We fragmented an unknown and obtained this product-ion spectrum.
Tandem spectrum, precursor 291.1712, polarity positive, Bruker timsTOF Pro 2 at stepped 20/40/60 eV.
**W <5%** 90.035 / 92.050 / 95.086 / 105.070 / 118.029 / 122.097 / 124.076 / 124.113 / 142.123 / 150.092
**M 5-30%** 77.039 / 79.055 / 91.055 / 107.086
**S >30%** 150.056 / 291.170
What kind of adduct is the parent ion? [M+H]+. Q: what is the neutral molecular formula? C16H22N2O3. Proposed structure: COc1ccc(CC(=O)N2CCC(O)CC23CCC3)nc1.
